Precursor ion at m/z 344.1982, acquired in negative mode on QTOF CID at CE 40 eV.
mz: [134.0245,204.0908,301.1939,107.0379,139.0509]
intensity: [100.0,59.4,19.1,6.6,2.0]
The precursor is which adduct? [M-H]-
Based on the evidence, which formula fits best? C19H27N3O3
Assigned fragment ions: 301.1939 C18H25N2O2-, 204.0908 C11H12N2O2-, 134.0245 C7H4NO2-
Hydrogen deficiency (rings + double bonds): 8
What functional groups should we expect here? amide; urea; benzene ring; pyrrolidine
Output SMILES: NC(=O)N1CCCC1C(=O)Nc1ccc(OCC2CCCCC2)cc1
